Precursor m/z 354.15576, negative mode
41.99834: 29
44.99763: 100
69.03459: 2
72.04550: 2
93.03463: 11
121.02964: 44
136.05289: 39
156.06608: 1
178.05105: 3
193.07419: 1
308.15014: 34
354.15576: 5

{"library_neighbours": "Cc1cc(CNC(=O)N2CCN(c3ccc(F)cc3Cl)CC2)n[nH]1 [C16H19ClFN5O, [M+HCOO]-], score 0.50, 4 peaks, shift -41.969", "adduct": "[M+HCOO]-", "neutral_mass": "309.1576", "formula": "C16H23NO5", "precursor_ion": "C17H24NO7-", "smiles": "c1cc(OC)c(OC)cc1CC(=O)NCC1(O)CCOCC1", "instrument": "Orbitrap ID-X, MSn scans merged into one pseudo-MS2", "collision_energy": "stepped or merged NCE 15/20/40/60"}
